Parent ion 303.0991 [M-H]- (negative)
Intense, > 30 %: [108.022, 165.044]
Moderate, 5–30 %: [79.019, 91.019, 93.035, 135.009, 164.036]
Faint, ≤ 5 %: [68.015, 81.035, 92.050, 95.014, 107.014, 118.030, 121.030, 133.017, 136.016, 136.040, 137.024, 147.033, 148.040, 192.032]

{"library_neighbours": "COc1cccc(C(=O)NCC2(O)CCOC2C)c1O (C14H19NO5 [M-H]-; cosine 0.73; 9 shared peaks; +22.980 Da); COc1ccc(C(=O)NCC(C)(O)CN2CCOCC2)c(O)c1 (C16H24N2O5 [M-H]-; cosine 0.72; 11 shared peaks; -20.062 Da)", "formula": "C15H16N2O5", "smiles": "CCc1nocc1CN(C)C(=O)c1cc2c(cc1O)OCO2", "name": "N-[(3-ethyl-1,2-oxazol-4-yl)methyl]-6-hydroxy-N-methyl-1,3-dioxaindane-5-carboxamide", "instrument": "Bruker timsTOF Pro 2", "collision_energy": "60 eV", "ccs": "170.0"}
